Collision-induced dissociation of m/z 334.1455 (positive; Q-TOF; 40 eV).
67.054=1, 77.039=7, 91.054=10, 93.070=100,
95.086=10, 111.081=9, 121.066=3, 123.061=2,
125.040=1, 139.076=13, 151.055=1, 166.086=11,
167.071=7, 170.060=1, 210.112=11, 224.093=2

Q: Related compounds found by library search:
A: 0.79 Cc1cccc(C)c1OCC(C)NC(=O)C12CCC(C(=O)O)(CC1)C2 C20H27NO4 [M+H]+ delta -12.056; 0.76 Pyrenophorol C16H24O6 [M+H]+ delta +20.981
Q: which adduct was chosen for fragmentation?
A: [M+H]+
Q: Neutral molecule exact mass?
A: 333.1376
Q: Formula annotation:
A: C18H20FNO4
Q: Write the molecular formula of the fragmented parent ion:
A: C18H21FNO4+
Q: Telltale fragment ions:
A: 91.054 = benzyl/tropylium; 77.039 = phenyl
Q: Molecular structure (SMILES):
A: O=C(O)C12CCC(C(=O)N3CCOc4cccc(F)c4C3)(CC1)C2
